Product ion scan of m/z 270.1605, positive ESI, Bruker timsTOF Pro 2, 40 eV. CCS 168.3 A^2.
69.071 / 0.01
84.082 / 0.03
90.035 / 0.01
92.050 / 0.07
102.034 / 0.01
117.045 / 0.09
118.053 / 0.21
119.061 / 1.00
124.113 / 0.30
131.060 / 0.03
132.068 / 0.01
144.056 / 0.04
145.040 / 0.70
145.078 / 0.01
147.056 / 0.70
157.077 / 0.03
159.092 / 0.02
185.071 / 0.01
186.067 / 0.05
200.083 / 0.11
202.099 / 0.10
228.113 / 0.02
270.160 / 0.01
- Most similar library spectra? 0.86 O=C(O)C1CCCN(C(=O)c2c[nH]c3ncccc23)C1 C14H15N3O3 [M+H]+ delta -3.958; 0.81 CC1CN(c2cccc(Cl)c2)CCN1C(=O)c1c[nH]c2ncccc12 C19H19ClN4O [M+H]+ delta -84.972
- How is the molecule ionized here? [M+H]+
- Give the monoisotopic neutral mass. 269.1528
- Formula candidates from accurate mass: C16H19N3O (+1.5 ppm), C14H24NO2P (-4.6 ppm), C9H16FN9 (+7.3 ppm), C11H25FNO3P (-8.9 ppm), C12H25ClFNO2 (-9.5 ppm); 12 CHNOPSFCl formulas within 10 ppm
- What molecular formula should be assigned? C16H19N3O
- What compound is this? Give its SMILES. C=CCN(C(=O)c1c[nH]c2ncccc12)C1CCCC1
- Name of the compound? N-cyclopentyl-N-(prop-2-en-1-yl)-1H-pyrrolo[2,3-b]pyridine-3-carboxamide
